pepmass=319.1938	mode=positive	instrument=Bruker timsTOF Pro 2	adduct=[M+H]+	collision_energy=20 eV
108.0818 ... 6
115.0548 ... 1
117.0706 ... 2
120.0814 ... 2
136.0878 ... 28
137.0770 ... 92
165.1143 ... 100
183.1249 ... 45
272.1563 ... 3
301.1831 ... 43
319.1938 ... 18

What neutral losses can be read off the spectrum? H2O (water) to 301.1831
Write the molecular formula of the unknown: C17H23FN4O
Deduced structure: Cc1cc(F)ccc1C(C)n1cc(CC2(O)CCNCC2)nn1
Identity: 4-({1-[(1R)-1-(4-fluoro-2-methylphenyl)ethyl]-1H-1,2,3-triazol-4-yl}methyl)piperidin-4-ol
